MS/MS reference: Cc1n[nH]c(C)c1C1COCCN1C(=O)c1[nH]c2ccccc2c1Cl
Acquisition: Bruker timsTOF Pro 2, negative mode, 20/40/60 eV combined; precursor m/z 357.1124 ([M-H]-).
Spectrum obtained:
x:96.0456 abundance:7 assignment:C5H6NO-, x:107.0614 abundance:4 assignment:C6H7N2-, x:109.0772 abundance:3 assignment:C6H9N2-, x:137.0722 abundance:54 assignment:C7H9N2O-
x:150.0118 abundance:59 assignment:C8H5ClN-, x:175.0068 abundance:9 assignment:C9H4ClN2-, x:189.0226 abundance:7 assignment:C10H6ClN2-, x:219.0335 abundance:100 assignment:C11H8ClN2O-
x:357.1128 abundance:78 assignment:C18H18ClN4O2-
